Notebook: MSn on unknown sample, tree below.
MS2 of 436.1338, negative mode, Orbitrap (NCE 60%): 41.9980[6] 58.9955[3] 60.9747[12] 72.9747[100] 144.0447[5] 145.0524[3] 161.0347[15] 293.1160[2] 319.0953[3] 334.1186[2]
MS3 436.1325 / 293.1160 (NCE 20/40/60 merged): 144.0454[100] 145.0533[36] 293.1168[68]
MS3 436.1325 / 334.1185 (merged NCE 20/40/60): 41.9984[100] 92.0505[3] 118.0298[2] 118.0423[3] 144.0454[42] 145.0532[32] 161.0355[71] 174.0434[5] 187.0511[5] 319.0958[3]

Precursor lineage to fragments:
C23H22N3O4S-, minus C4H6OS gives C19H16N3O3-
Adduct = [M-H]-
Formula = C23H23N3O4S
Smiles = COc1ccc2[nH]cc(CCNC(=O)c3ccc(NC(=O)C4=CSCCO4)cc3)c2c1
Name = N-(4-{[2-(5-METHOXY-1H-INDOL-3-YL)ETHYL]CARBAMOYL}PHENYL)-5,6-DIHYDRO-1,4-OXATHIINE-2-CARBOXAMIDE
